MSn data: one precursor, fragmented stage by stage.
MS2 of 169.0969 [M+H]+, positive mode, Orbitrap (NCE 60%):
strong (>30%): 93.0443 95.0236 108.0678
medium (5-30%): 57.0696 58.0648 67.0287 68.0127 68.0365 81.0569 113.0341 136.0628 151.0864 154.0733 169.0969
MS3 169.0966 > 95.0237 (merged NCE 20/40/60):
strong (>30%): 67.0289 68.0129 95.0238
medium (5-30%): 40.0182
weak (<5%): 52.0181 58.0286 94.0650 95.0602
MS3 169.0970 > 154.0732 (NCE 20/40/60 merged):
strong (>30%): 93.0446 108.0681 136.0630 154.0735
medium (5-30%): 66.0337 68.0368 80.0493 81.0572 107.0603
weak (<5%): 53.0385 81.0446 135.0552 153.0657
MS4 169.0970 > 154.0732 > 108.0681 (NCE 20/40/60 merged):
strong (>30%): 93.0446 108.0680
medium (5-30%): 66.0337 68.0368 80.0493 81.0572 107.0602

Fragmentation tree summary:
C8H13N2O2+ -(C4H10O)-> C4H3N2O+
C8H13N2O2+ -(CH3)-> C7H10N2O2+ -(CH2O2)-> C6H8N2+
Question: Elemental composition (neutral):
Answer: C8H12N2O2
Question: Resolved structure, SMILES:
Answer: CC(C)(C)c1[nH]cnc1C(=O)O
